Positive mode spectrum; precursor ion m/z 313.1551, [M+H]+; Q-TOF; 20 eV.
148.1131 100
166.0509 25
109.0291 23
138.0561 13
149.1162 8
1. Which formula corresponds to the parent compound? C18H20N2O3
2. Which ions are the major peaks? 166.0509 C8H8NO3+, 148.1131 C10H14N+, 138.0561 C7H8NO2+, 109.0291 C6H5O2+
3. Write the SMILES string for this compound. Cc1occc1C(=O)NCC(=O)N1Cc2ccccc2CC1C
4. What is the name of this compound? 2-methyl-N-[2-(3-methyl-1,2,3,4-tetrahydroisoquinolin-2-yl)-2-oxoethyl]furan-3-carboxamide
